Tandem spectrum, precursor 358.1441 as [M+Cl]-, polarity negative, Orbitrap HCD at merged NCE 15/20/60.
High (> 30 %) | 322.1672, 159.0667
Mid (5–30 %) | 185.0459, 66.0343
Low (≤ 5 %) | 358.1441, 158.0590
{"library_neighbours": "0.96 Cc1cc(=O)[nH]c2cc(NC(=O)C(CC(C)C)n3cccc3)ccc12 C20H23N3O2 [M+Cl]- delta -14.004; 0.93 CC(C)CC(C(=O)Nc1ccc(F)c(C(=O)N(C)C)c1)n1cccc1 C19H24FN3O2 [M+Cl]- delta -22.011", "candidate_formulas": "C18H21N5O (+0.3 ppm), C10H22F5N5O (+0.8 ppm), C15H22FN5O2 (-3.3 ppm); 11 CHNOPSFCl formulas within 5 ppm", "formula": "C18H21N5O", "fragments": "322.1672 C18H20N5O-; 185.0459 C9H5N4O-; 66.0343 C4H4N-", "smiles": "CC(C)CC(C(=O)Nc1cccc(-c2ncn[nH]2)c1)n1cccc1"}
